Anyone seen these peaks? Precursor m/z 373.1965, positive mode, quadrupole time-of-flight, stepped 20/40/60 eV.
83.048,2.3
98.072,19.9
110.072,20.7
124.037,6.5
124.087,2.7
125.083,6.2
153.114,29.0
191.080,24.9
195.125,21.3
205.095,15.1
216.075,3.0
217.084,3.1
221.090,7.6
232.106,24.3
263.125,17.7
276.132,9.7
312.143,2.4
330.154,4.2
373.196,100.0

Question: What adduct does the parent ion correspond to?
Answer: [M+H]+
Question: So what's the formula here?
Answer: C16H23F3N6O
Question: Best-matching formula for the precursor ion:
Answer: C16H24F3N6O+
Question: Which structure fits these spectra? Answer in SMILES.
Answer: CCc1nc(CN2CCOCC2c2c(C)nn(CC(F)(F)F)c2C)n[nH]1
